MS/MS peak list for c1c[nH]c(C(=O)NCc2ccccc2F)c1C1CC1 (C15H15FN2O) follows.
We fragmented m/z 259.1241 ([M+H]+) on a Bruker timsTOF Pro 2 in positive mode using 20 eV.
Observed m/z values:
abundant (over 30%) at m/z 259.1251 [C15H16FN2O+]	216.1194	134.0607 [C8H8NO+]	109.0455 [C7H6F+]	106.0659.
less abundant (5 to 30%) at m/z 202.0672 [C12H9FNO+]	108.0814.
CCS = 155.5
